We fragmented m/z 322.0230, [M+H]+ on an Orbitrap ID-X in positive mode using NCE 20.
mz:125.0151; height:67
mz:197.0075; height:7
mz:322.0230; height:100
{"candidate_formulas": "C14H12ClN3S2 (-1.2 ppm), C10H9ClFN3O6 (-2.1 ppm), C14H4ClN7O (-2.7 ppm), C9H15ClF2NO3PS (-3.0 ppm), C7H3F4N9S (-3.4 ppm); 43 CHNOPSFCl formulas within 5 ppm", "formula": "C14H12ClN3S2", "groups": "thioether; benzene ring; thiophene; aryl chloride", "smiles": "Cn1c(SCc2ccccc2Cl)nnc1-c1cccs1"}
